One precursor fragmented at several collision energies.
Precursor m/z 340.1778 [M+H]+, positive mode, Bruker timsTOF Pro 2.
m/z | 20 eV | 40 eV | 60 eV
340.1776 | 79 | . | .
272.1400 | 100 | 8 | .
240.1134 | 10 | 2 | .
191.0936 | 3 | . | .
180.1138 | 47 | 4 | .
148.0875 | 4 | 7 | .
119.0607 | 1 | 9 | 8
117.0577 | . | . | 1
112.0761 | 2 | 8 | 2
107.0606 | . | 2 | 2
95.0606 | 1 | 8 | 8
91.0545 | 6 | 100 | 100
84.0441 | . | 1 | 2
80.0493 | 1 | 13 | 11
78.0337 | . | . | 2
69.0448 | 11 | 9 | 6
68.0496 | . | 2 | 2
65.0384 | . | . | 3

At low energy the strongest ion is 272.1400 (C15H18N3O2+), but at high energy 91.0545 (C7H7+) outgrows it.
FORMULA	C18H21N5O2
SMILES	COC1CC(c2ncc[nH]2)N(Cc2nc(Cc3ccccc3)no2)C1
